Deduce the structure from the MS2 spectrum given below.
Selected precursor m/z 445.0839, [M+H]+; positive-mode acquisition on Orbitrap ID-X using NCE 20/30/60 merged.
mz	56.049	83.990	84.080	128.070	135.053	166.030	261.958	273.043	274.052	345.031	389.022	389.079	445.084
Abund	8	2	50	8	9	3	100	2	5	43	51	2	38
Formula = C15H21IN6O2
Groups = aniline nitrogen; carbamate; piperidine; pyrazole; pyrimidine
Smiles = n1cnc(N)c2c(I)nn(C3CCCN(C(=O)OC(C)(C)C)C3)c12
